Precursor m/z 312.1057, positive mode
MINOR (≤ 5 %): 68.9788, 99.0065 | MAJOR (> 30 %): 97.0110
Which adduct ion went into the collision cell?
[M+H-H2O]+
Formula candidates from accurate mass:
C18H19NO3S (+1.3 ppm), C9H20ClN5O6 (-3.7 ppm), C8H14F3N7O4 (+9.3 ppm); 57 CHNOPSFCl formulas within 10 ppm
Formula:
C18H19NO3S
Assigned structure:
O=C(O)C1CCC(C(=O)N(Cc2ccsc2)c2ccccc2)C1
Which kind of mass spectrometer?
Bruker timsTOF Pro 2
CE:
60 eV
CCS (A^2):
167.9
